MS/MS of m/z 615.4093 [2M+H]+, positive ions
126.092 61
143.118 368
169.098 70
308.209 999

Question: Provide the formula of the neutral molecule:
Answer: C15H25N5O2
Question: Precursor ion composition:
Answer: C30H51N10O4+
Question: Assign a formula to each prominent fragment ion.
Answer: 308.209 C15H26N5O2+; 169.098 C8H13N2O2+; 143.118 C7H15N2O+; 126.092 C7H12NO+
Question: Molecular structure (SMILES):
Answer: Cc1[nH]ncc1CCCNC(=O)N1CCC(CC(N)=O)CC1
Question: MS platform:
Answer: Bruker timsTOF Pro 2
Question: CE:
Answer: 40 eV
Question: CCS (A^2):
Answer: 235.4
